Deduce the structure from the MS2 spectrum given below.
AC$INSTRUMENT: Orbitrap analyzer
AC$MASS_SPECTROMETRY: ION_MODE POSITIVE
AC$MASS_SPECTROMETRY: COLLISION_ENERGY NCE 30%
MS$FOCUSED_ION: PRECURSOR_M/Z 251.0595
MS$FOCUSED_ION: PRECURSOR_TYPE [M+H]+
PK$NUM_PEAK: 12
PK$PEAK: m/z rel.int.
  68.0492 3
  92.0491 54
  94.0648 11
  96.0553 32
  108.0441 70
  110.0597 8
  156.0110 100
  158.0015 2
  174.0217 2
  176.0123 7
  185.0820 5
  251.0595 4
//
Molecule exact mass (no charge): 250.0524
Elemental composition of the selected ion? C10H11N4O2S+
Top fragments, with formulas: 156.0110 C6H6NO2S+; 96.0553 C4H6N3+; 94.0648 C6H8N+; 92.0491 C6H6N+
Provide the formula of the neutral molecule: C10H10N4O2S
From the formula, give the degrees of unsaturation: 8
Moieties: aniline nitrogen; sulfonamide; benzene ring; pyrimidine
Tentative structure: Nc1ccc(S(=O)(=O)Nc2ncccn2)cc1
Known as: sulfadiazine
